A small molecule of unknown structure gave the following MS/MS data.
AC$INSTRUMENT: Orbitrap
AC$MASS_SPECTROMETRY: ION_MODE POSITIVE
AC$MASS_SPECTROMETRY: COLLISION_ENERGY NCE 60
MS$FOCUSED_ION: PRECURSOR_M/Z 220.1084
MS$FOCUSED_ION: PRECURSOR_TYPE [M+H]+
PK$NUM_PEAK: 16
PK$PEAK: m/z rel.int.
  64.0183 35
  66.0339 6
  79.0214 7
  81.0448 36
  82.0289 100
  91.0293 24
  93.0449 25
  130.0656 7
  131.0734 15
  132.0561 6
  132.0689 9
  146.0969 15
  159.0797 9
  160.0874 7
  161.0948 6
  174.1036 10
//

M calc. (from [M+H]+): 220.1084 - 1.0073 = 219.1011 Da
Only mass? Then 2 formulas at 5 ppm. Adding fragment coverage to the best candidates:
C11H13N3O2 +1.6 ppm, 98%
C8H14FN3O3 -3.6 ppm, 48%
Note: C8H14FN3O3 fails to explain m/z 161.0948, but C11H13N3O2 accounts for it as C9H11N3+.
The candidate C11H13N3O2 wins on explained fragment intensity; error +1.6 ppm, RDBE 7.
Candidate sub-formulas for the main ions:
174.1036 C10H12N3+, loss of formic acid (or H2O + CO) (CH2O2)
93.0449 C5H5N2+, loss of C6H9NO2
91.0293 C5H3N2+, loss of C6H11NO2
81.0448 C4H5N2+, loss of C7H9NO2
64.0183 C4H2N+, loss of C7H12N2O2
Fragment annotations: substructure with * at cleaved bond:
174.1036 *c1cnn(C)c1-n1c(C)ccc1C
81.0448 *c1cnn(C)c1*
Candidate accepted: Cc1ccc(C)n1-c1c(C(=O)O)cnn1C, C11H13N3O2.
